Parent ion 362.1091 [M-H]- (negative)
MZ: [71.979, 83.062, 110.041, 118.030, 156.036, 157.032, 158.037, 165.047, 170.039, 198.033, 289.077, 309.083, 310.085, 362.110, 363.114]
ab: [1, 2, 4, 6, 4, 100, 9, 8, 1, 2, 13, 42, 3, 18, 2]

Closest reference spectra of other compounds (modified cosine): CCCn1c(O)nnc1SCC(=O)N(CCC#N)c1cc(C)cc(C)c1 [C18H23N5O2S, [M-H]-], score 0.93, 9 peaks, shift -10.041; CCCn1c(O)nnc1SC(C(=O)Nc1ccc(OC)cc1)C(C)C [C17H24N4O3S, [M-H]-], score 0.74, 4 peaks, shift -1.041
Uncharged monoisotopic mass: 363.1165
From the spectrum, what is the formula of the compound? C16H18FN5O2S
Product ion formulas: 309.083 C13H14FN4O2S-; 289.077 C13H13N4O2S-; 118.030 C7H4NO-; 110.041 C6H5FN-
In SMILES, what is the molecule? CCCn1c(O)nnc1SCC(=O)N(CCC#N)c1ccccc1F
Substance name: N-(2-cyanoethyl)-N-(2-fluorophenyl)-2-[(5-hydroxy-4-propyl-4H-1,2,4-triazol-3-yl)sulfanyl]acetamide
MS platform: Bruker timsTOF Pro 2
CE: stepped 20/40/60 eV
Collision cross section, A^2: 178.2
